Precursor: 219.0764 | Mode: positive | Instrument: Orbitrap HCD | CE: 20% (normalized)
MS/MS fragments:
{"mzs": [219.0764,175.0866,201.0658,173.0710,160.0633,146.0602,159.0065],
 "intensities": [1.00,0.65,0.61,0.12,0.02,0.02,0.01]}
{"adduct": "[M+H]+", "formula": "C11H10N2O3", "fragments": "201.0658 C11H9N2O2+, 175.0866 C10H11N2O+, 173.0710 C10H9N2O+", "smiles": "Cn1nc(CC(=O)O)c2ccccc2c1=O"}
